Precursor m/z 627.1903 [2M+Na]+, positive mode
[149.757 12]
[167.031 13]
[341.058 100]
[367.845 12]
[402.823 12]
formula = C12H13F3N4O2
instrument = Bruker timsTOF Pro 2
collision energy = 40 eV
ccs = 231.6
